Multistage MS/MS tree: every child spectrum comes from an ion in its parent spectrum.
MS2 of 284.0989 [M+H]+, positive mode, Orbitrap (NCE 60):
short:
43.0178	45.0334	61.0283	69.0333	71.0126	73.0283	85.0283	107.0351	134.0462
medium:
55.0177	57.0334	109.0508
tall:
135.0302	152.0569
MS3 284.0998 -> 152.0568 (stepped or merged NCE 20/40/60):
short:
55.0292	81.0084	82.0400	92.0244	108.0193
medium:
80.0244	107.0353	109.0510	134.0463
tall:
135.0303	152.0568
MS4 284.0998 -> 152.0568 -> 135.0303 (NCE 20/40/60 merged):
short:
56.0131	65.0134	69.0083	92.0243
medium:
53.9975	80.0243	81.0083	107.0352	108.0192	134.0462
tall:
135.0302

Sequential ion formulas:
C10H14N5O5+ -(C5H8O4)-> C5H6N5O+ -(H3N)-> C5H3N4O+
FORMULA	C10H13N5O5
CLASS	Purine nucleosides
SMILES	Nc1[nH]c(=O)nc2c1ncn2C1OC(CO)C(O)C1O
NAME	isoguanosine
MAIN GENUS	Croton
